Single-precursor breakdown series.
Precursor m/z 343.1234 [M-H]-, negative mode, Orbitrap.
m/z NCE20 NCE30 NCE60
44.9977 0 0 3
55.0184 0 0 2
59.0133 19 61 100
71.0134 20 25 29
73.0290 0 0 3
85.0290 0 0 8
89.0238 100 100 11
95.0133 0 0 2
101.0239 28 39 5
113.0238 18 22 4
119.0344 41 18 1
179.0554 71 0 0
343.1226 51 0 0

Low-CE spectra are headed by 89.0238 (C3H5O3-); high-CE spectra are headed by 59.0133 (C2H3O2-).
Formula	C12H24O11
Class	Fatty Acyls / Fatty acyl glycosides
Smiles	OCC(O)C(O)C(OC1OC(CO)C(O)C(O)C1O)C(O)CO
